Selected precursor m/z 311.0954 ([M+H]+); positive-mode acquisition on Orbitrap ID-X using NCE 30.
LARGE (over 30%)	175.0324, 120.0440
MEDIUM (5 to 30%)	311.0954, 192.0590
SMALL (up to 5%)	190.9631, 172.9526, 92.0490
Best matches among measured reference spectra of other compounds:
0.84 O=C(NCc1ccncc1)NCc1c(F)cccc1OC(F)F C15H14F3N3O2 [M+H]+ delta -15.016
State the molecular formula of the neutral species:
C16H14N4OS
Moieties:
amide, pyridine, thiophene
Assigned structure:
O=C(Cc1cccnc1)NCc1nccnc1-c1ccsc1
